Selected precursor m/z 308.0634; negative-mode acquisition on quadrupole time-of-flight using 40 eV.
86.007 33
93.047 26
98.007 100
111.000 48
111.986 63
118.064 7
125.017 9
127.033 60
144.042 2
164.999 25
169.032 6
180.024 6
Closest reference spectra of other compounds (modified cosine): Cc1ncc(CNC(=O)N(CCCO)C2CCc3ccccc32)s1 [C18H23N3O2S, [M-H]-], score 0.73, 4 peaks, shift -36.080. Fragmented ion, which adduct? [M-H]-. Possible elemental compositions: C14H16ClN3OS (+1.3 ppm), C11H17ClFN3O2S (-2.4 ppm), C11H14ClF2N3O3 (+4.9 ppm); 60 CHNOPSFCl formulas within 10 ppm. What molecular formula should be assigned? C14H16ClN3OS. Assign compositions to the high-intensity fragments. 164.999 C8H4ClNO-; 127.033 C7H8Cl-; 111.000 C6H4Cl-; 98.007 C4H4NS-; 86.007 C3H4NS-. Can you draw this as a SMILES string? c1cc(Cl)ccc1C(C)NC(=O)NCc1cnc(C)s1. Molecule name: 1-[(1S)-1-(4-chlorophenyl)ethyl]-3-[(2-methyl-1,3-thiazol-5-yl)methyl]urea.
